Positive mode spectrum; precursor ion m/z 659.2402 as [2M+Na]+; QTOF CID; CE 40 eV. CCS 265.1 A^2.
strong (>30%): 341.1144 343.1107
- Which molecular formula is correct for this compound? C16H19ClN4O
